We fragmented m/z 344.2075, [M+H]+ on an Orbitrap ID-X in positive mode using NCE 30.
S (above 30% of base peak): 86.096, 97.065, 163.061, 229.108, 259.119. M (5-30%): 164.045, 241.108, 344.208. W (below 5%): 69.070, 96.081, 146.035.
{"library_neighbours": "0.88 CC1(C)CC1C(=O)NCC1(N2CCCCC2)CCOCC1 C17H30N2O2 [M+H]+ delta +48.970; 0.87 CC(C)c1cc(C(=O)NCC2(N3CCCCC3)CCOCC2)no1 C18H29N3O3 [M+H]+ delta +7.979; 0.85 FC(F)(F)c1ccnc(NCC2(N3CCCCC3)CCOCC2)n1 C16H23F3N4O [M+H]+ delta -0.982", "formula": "C18H25N5O2", "neutral_losses": "C5H11N (piperidine) to 259.119", "smiles": "O=C(NCC1(N2CCCCC2)CCOCC1)c1ccc2[nH]cnc2n1", "name": "N-{[4-(piperidin-1-yl)oxan-4-yl]methyl}-3H-imidazo[4,5-b]pyridine-5-carboxamide"}
